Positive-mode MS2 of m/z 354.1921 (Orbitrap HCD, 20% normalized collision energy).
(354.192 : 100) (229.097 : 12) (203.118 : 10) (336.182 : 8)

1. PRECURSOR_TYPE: [M+H]+
2. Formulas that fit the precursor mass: C11H24F5N5O2 (-0.5 ppm), C19H23N5O2 (-1.0 ppm), C16H32FNO2S2 (-2.9 ppm); 17 CHNOPSFCl formulas within 5 ppm
3. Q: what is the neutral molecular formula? C19H23N5O2
4. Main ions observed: 336.182 C19H22N5O+; 229.097 C13H13N2O2+; 203.118 C12H15N2O+
5. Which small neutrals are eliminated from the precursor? H2O (water) to 336.182
6. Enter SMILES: CC(C)c1cc(NC(=O)c2ccc3c(c2)[nH]c(=O)n3C2CCCC2)n[nH]1
